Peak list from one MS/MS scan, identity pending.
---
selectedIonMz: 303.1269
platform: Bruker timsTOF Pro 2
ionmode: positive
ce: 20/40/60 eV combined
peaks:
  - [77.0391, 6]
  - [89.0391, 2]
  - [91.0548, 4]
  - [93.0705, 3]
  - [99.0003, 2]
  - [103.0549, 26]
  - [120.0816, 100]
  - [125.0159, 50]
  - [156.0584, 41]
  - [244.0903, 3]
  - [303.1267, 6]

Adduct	[M+H]+
Neutral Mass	302.1186
Precursor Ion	C17H20ClN2O+
Fragments	244.0903 C15H15ClN+; 156.0584 C8H11ClN+; 125.0159 C7H6Cl+; 120.0816 C8H10N+; 103.0549 C8H7+; 93.0705 C7H9+; 91.0548 C7H7+; 77.0391 C6H5+
Diagnostic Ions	125.0159 = chlorobenzyl, 120.0816 = phenylalanine immonium, 91.0548 = benzyl/tropylium, 77.0391 = phenyl
Formula	C17H19ClN2O
Rdbe	9
Groups	amide, primary amine, benzene ring, aryl chloride
Smiles	CN(Cc1cccc(Cl)c1)C(=O)C(N)Cc1ccccc1
